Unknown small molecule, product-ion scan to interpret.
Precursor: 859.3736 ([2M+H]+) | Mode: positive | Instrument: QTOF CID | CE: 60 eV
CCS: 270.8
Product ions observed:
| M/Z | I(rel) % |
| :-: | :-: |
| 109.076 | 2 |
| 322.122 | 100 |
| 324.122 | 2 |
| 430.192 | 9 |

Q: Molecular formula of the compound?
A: C21H27N5O3S
Q: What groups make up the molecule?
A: amide; sulfonamide; benzene ring; pyridine; imidazole
Q: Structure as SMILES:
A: CCN(CC)S(=O)(=O)c1ccc2c(c1)nc(CCC(=O)Nc1cc(C)ccn1)n2C
Q: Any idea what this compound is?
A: 3-[5-(diethylsulfamoyl)-1-methyl-1H-1,3-benzodiazol-2-yl]-N-(4-methylpyridin-2-yl)propanamide
